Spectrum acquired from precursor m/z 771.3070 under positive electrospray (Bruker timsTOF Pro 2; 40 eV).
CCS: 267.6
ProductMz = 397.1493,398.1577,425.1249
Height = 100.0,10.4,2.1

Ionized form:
[2M+Na]+
Write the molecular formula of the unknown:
C18H22N4O5
